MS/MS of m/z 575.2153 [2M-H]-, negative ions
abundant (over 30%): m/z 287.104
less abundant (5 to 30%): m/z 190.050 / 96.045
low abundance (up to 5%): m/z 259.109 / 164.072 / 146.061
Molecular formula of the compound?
C15H16N2O4
Annotate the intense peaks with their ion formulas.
287.104 C15H15N2O4-; 190.050 C10H8NO3-; 96.045 C5H6NO-
Which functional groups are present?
carboxylic acid, amide, benzene ring
Predicted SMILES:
c1(C(=O)Nc2cccc(CCC(=O)O)c2)ncoc1CC
MS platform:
Bruker timsTOF Pro 2
CE:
20/40/60 eV combined
Collision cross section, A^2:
221.9
